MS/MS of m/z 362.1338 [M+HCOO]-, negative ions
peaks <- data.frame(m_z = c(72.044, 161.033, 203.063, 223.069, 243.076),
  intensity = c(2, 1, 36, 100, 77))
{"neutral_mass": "317.1351", "candidate_formulas": "C15H22F2NO2P (-0.1 ppm), C14H18F3N3O2 (+1.5 ppm), C12H15N9O2 (+2.3 ppm), C19H21ClFN (+3.0 ppm), C12H23N5OS2 (+3.8 ppm); 40 CHNOPSFCl formulas within 10 ppm", "formula": "C14H18F3N3O2", "smiles": "N(C)C(=O)CC1(O)CCCN(c2ccc(C(F)(F)F)cn2)C1", "instrument": "Bruker timsTOF Pro 2", "collision_energy": "40 eV", "ccs": "178.5"}
